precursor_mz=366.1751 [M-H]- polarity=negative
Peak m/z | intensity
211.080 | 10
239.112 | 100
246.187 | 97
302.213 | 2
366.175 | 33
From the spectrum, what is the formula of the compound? C19H29NO4S
Ion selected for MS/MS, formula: C19H28NO4S-
Identify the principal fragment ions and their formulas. 239.112 C13H19O2S-, 211.080 C11H15O2S-
Structural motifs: amide; sulfone; benzene ring
Identify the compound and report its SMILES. Cc1ccc(C(C)(C)C)cc1S(=O)(=O)C(C)C(=O)NCC1CCCO1
MS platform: Bruker timsTOF Pro 2
Collision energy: 20 eV
CCS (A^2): 190.2
